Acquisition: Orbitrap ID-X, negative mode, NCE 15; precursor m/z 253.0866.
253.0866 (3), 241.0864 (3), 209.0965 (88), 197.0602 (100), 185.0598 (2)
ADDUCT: [M-H]-
FORMULA: C16H14O3
PRECURSOR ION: C16H13O3-
NEUTRAL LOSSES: CO2 (carbon dioxide) to 209.0965
CLASS: Benzenoids > Benzene and substituted derivatives > Benzophenones
SMILES: CC(C(=O)O)c1cccc(C(=O)c2ccccc2)c1
